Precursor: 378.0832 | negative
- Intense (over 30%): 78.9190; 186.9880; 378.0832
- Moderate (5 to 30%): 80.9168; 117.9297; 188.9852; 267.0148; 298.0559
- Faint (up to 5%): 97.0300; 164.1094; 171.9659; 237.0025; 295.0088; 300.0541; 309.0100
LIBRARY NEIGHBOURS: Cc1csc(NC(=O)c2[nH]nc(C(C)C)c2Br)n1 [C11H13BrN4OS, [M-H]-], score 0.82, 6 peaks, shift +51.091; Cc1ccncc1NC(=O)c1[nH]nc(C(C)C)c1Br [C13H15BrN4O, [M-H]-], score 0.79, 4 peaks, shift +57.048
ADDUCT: [M-H]-
FORMULA: C17H22BrN3O2
SMILES: CC(C)c1n[nH]c(C(=O)N(Cc2ccco2)C2CCCC2)c1Br
INSTRUMENT: Bruker timsTOF Pro 2
COLLISION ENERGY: 20/40/60 eV combined
CCS: 184.6
